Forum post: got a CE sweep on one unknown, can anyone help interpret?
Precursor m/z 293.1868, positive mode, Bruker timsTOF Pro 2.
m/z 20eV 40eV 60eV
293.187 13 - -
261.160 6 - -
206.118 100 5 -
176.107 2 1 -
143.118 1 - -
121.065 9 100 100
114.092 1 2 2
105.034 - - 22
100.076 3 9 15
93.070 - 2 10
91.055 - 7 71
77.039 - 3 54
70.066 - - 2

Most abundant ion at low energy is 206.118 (C12H16NO2+); at high energy it is 121.065 (C8H9O+).
ADDUCT	[M+H]+
FRAGMENTS	206.118 C12H16NO2+, 121.065 C8H9O+, 105.034 C7H5O+, 100.076 C5H10NO+, 91.055 C7H7+, 77.039 C6H5+
FORMULA	C16H24N2O3
SMILES	COC(C(=O)N(C)CCN1CCOCC1)c1ccccc1
